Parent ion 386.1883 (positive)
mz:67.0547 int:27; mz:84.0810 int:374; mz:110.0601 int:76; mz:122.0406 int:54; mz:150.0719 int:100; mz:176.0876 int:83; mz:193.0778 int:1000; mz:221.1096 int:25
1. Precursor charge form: [M+H]+
2. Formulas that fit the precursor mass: C21H24FN3O3 (+2.2 ppm), C14H29FN3O6P (+8.4 ppm), C18H26ClF2N5 (-9.0 ppm); 74 CHNOPSFCl formulas within 10 ppm
3. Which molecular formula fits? C21H24FN3O3
4. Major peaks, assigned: 193.0778 C10H10FN2O+, 150.0719 C9H9FN+, 84.0810 C5H10N+
5. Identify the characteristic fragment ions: 84.0810 = tetrahydropyridinium (piperidine type)
6. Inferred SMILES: c1(F)ccc(NC2CCN(C(=O)NCC3COc4ccccc4O3)CC2)cc1
7. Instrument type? Bruker timsTOF Pro 2
8. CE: 40 eV
9. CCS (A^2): 181.1
